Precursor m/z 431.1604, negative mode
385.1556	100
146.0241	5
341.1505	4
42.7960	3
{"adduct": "[M+HCOO]-", "candidate_formulas": "C10H24F5N6O2P (+0.9 ppm), C24H22N2O3 (-2.2 ppm), C15H30O9S (+3.0 ppm), C13H27FN4O6S (-3.5 ppm), C18H27ClN2O5 (+3.5 ppm); 53 CHNOPSFCl formulas within 5 ppm", "formula": "C24H22N2O3", "groups": "amide, imide, benzene ring", "name": "2-(1,3-dioxo-1,3-dihydro-2H-isoindol-2-yl)-4-methyl-N-(2-naphthyl)pentanamide", "smiles": "CC(C)CC(C(=O)Nc1ccc2ccccc2c1)N1C(=O)c2ccccc2C1=O", "instrument": "Orbitrap ID-X", "collision_energy": "20% (normalized)"}
